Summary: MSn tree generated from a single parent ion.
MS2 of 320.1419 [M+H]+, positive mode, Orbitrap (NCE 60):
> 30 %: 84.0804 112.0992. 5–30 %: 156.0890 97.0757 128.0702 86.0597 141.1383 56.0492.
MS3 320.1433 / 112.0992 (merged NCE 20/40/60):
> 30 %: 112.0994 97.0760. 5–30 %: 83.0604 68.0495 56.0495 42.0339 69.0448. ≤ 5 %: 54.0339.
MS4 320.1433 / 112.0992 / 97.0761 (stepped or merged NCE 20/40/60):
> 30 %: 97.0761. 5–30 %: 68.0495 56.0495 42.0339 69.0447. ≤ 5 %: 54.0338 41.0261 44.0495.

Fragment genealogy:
C16H22N3O2S+, minus C10H10NO2S gives C6H12N2+, minus CH3 gives C5H9N2+
FORMULA: C16H21N3O2S
SMILES: CC(c1nc2ccccc2s1)N1CCN(CCC(=O)O)CC1
